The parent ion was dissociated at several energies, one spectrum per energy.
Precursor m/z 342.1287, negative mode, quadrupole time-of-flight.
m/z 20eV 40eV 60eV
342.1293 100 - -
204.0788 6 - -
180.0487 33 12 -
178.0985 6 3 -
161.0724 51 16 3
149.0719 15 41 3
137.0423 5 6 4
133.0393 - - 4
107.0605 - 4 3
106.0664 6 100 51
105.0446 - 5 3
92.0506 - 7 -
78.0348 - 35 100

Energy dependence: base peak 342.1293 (C18H20N3O2S-) at low CE -> 78.0348 (C5H4N-) at high CE.
adduct	[M-H]-
fragments	180.0487 C9H10NOS-; 161.0724 C9H9N2O-; 149.0719 C8H9N2O-; 106.0664 C7H8N-; 78.0348 C5H4N-
formula	C18H21N3O2S
smiles	Cc1ccc(C2CC2C(=O)NCCC(=O)NCc2cccnc2)s1
